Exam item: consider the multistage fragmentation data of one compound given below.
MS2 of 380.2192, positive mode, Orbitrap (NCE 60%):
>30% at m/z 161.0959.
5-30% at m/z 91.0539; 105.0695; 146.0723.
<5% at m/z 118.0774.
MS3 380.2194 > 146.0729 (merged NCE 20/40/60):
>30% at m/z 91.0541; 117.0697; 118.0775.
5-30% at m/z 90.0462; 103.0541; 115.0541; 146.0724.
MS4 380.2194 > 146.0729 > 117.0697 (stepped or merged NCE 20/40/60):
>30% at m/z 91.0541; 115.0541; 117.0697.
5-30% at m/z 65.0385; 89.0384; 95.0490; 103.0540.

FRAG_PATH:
C20H26N7O+ -(C10H16N7)-> C10H10O+ -(CHO)-> C9H9+
ADDUCT: [M+H]+
FORMULA: C20H25N7O
SMILES: Cn1nnc2c(N3CCN(C(=O)c4ccc(C(C)(C)C)cc4)CC3)ncnc21
